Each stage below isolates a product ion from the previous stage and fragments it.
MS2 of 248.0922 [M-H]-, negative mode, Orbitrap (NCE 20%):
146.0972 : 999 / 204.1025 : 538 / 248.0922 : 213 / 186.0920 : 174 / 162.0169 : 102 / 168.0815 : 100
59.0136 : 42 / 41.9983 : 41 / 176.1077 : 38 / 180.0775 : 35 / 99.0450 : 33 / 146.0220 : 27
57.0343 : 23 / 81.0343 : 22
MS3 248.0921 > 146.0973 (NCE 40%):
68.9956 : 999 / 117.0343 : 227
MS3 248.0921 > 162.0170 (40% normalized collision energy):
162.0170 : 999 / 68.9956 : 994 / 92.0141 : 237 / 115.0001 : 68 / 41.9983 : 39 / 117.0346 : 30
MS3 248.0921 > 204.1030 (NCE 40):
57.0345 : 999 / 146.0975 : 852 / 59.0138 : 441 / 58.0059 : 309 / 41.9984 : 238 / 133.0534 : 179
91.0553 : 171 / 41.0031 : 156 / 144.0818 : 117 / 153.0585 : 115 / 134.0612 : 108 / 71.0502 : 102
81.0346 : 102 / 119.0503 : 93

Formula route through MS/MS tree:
C13H14NO4- -(C3H2O4)-> C10H12N-
C13H14NO4- -(CO2)-> C12H14NO2-
Formula: C13H15NO4
Smiles: C1(=O)COC(C)C(C(=O)O)N1Cc1ccccc1
